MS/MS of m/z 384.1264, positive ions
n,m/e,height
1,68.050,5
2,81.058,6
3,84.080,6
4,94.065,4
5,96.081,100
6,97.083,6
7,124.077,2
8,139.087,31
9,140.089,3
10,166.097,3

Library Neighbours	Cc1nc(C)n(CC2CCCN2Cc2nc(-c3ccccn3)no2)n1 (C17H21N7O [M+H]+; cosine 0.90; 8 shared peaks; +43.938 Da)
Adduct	[M+Na]+
Candidate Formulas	C14H18F3N5O3 (+2.8 ppm), C14H21F2N5O2S (-3.4 ppm), C13H29Cl2N3O2S (+3.9 ppm), C19H23NO4S (+6.6 ppm); 77 CHNOPSFCl formulas within 10 ppm
Formula	C14H18F3N5O3
Fragments	139.087 C7H11N2O+, 96.081 C6H10N+, 84.080 C5H10N+
Smiles	COCc1noc(CN2CCCCC2c2nnc(CC(F)(F)F)o2)n1
Name	1-{[3-(methoxymethyl)-1,2,4-oxadiazol-5-yl]methyl}-2-[5-(2,2,2-trifluoroethyl)-1,3,4-oxadiazol-2-yl]piperidine
Instrument	Bruker timsTOF Pro 2
Collision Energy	60 eV
Ccs	182.4
